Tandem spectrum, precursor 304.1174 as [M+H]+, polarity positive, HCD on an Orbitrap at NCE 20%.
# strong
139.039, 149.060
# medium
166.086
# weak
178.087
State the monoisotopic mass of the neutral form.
303.1107
Assign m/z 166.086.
C9H12NO2+
Deduce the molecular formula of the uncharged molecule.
C16H17NO5
Present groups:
carboxylic acid; amide; methoxy; benzene ring; furan
Name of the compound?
5-{[(2-methoxy-5-methylphenyl)formamido]methyl}-2-methylfuran-3-carboxylic acid
Tentative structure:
COc1ccc(C)cc1C(=O)NCc1cc(C(=O)O)c(C)o1
